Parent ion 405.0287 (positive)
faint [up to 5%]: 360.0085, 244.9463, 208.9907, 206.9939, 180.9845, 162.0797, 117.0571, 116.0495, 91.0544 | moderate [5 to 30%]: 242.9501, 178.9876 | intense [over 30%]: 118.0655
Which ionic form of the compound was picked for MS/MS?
[M+H]+
Monoisotopic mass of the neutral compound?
404.0209
Formula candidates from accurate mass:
C16H12ClF3N2O3S (+1.2 ppm), C15H15F2N2O3PS2 (-3.8 ppm), C11H12F3N2O9P (-4.5 ppm), C11H15ClFN2O9P (+6.6 ppm), C22H10ClFN2OS (+6.9 ppm); 279 CHNOPSFCl formulas within 10 ppm
Top-ranked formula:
C16H12ClF3N2O3S
Annotated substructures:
amide, aniline nitrogen, sulfonamide, benzene ring, trifluoromethyl, aryl chloride
Identify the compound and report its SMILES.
NC(=O)C1Cc2ccccc2N1S(=O)(=O)c1ccc(Cl)c(C(F)(F)F)c1
Any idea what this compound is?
(2S)-1-[4-chloro-3-(trifluoromethyl)benzenesulfonyl]-2,3-dihydro-1H-indole-2-carboxamide
Which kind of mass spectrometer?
Bruker timsTOF Pro 2
Collision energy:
40 eV
CCS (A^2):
182.4
